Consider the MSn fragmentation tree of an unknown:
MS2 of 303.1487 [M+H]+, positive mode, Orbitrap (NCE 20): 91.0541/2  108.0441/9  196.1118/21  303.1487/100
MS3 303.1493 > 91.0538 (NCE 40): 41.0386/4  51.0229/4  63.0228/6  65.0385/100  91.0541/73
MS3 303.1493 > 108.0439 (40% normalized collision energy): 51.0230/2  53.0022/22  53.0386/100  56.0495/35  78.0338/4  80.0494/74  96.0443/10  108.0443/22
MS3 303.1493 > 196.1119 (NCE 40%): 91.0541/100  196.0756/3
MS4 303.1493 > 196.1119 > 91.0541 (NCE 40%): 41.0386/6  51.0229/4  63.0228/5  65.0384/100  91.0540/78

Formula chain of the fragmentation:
C20H19N2O+ -(C13H12N2O)-> C7H7+
C20H19N2O+ -(C14H13N)-> C6H6NO+
C20H19N2O+ -(C6H5NO)-> C14H14N+ -(C7H7N)-> C7H7+
1. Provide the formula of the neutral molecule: C20H18N2O
2. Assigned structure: O=C(c1cccnc1)N(Cc1ccccc1)Cc1ccccc1
3. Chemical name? N,N-dibenzylpyridine-3-carboxamide
